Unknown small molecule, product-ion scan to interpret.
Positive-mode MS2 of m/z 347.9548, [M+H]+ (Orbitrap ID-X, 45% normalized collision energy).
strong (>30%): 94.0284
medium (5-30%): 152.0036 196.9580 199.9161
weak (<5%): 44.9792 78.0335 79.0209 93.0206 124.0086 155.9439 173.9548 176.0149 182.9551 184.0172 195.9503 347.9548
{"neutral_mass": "346.9476", "formula": "C12H6BrN5OS", "rdbe": "12", "groups": "pyridine; furan; aryl bromide", "smiles": "Brc1cncc(-c2nn3c(-c4ccco4)nnc3s2)c1"}
